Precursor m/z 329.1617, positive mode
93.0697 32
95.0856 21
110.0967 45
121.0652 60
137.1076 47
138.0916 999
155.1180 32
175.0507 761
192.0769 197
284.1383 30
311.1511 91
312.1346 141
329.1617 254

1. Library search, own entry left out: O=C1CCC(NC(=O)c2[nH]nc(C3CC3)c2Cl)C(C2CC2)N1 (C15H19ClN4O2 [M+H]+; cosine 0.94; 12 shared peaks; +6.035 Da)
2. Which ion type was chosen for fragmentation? [M+H]+
3. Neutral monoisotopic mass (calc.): 328.1535
4. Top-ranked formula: C17H20N4O3
5. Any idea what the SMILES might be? O=C(NC1CCC(=O)NC1C1CC1)c1n[nH]c2c(OC)cccc12
6. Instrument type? Bruker timsTOF Pro 2
7. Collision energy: 20 eV
8. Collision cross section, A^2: 184.8
